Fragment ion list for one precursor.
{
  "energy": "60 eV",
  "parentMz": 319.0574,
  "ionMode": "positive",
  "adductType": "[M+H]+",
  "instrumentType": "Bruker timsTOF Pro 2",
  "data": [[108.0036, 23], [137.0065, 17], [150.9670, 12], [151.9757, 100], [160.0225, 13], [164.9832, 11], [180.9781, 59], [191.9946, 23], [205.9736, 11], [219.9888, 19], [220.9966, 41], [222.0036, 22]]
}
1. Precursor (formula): C15H15N2O2S2+
2. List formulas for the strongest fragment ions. 222.0036 C10H8NOS2+; 220.9966 C10H7NOS2+; 219.9888 C10H6NOS2+; 205.9736 C9H4NOS2+; 191.9946 C9H6NS2+
3. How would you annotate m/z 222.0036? C10H8NOS2+
4. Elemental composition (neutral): C15H14N2O2S2
5. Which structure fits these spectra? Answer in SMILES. Cc1nc2c(cc(OCC(=O)NC3CC3)c3ccsc32)s1
